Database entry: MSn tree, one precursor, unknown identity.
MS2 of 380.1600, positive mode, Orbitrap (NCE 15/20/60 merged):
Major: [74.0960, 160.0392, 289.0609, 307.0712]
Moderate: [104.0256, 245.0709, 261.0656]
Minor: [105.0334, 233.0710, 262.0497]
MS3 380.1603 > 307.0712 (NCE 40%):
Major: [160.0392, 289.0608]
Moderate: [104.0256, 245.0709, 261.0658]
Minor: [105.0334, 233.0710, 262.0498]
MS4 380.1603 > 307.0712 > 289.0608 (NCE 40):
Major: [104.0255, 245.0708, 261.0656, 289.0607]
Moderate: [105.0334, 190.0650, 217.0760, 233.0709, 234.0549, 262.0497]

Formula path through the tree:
C21H22N3O4+ -(C4H11N)-> C17H11N2O4+ -(H2O)-> C17H9N2O3+
adduct	[M+H]+
formula	C21H21N3O4
smiles	CCN(CC)C(=O)c1ccccc1NC(=O)CN1C(=O)c2ccccc2C1=O
